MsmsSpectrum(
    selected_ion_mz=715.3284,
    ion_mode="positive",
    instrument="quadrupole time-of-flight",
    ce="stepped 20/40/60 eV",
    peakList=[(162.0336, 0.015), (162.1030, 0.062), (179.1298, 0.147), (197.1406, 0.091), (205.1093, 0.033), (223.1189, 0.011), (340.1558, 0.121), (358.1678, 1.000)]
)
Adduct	[2M+H]+
Formula	C18H20FN5O2
Groups	amide; alcohol; benzene ring; indole; aryl fluoride
Smiles	Cn1cnnc1C1CC(O)C(CNC(=O)c2cc3cc(F)ccc3[nH]2)C1
